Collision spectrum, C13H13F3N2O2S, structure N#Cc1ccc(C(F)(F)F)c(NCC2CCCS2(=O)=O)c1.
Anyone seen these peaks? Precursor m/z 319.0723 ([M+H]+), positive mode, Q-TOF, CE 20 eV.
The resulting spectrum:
# 30-100%
279.061 [C13H12FN2O2S+], 299.067 [C13H13F2N2O2S+]
# 5-30%
319.073 [C13H14F3N2O2S+], 213.083
# 0-5%
187.068
CCS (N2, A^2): 167.1
